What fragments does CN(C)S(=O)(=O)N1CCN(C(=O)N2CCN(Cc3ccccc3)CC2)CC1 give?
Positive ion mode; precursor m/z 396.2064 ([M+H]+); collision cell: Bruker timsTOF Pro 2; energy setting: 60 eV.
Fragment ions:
72.045: 0.06 <C3H6NO+>, 91.055: 1.00 <C7H7+>, 108.012: 0.09 <C2H6NO2S+>
CCS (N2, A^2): 186.7
